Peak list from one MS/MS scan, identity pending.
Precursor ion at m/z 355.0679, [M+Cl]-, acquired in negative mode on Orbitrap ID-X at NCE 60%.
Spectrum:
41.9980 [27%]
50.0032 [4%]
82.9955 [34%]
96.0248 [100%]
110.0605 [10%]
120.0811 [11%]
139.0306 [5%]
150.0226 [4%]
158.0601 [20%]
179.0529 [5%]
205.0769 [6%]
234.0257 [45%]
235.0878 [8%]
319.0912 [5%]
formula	C16H17FN2O2S
smiles	O=C(NC(c1cccs1)C1CCOCC1)c1cncc(F)c1
